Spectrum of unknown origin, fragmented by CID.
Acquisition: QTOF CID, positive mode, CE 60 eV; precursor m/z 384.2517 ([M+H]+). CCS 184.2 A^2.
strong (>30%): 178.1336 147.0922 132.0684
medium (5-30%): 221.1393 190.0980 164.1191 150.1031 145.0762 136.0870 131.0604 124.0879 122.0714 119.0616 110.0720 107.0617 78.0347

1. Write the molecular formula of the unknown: C20H29N7O
2. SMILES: Cc1cc(N2CCCC(NC(=O)NC3CCN(c4ccccn4)C3)C2)n(C)n1
